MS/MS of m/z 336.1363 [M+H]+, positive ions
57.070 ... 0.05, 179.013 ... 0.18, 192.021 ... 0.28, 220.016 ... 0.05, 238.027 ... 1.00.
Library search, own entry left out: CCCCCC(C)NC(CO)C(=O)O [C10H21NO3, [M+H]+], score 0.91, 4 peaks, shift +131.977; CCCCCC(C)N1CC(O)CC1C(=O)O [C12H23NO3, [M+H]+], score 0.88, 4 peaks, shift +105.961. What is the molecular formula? C18H22ClNO3. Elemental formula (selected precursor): C18H23ClNO3+. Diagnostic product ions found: 57.070 = butyl cation. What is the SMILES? CCCCCC(C)OC(=O)COc1ccc(Cl)c2cccnc12. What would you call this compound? Cloquintocet-mexyl. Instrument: Orbitrap ID-X. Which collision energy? NCE 30.
